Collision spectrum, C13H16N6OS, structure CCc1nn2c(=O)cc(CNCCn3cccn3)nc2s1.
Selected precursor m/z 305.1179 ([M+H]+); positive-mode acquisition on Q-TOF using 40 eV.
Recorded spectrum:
tall (30-100%) | 123.0558, 166.0438 [C7H8N3S+], 194.0388 [C8H8N3OS+]
medium (5-30%) | 83.9907, 95.0600 [C5H7N2+], 111.9862, 124.0630, 138.9964, 154.0423 [C6H8N3S+], 155.0279, 167.0271, 168.0379, 182.0374 [C7H8N3OS+], 193.0545 [C8H9N4S+], 237.0811 [C10H13N4OS+]
Collision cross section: 176.1
